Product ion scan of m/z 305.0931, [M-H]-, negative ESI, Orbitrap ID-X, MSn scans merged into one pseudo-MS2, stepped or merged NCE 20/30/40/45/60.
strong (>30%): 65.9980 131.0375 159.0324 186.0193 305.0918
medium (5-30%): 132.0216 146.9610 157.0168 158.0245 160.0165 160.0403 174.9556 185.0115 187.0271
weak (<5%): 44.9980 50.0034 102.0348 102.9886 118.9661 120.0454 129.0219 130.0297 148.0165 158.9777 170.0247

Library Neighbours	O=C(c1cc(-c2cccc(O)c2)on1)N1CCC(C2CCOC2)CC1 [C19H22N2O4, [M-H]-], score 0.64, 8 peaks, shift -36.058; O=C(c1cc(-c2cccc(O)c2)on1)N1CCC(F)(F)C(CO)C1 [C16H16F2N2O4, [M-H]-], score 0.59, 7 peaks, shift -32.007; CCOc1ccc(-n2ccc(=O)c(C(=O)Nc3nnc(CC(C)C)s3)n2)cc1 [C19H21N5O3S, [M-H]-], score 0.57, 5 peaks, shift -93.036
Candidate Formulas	C18H14N2O3 (-0.2 ppm), C6H14F4N8S (+1.8 ppm), C9H20ClFN2O6 (+3.2 ppm), C12H20Cl2N4O (-3.4 ppm); 26 CHNOPSFCl formulas within 5 ppm
Formula	C18H14N2O3
Fragments	186.0193 C10H4NO3-; 160.0403 C9H6NO2-; 160.0165 C9H4O3-; 159.0324 C9H5NO2-; 158.0245 C9H4NO2-; 157.0168 C9H3NO2-; 132.0216 C8H4O2-; 131.0375 C8H5NO-
Class	Cinnamic acids and derivatives / Hydroxycinnamic acids and derivatives
Smiles	c1cccc2c1N(C(=O)C(C#N)=Cc1ccc(O)c(O)c1)CC2
Name	Tyrphostin AG 528
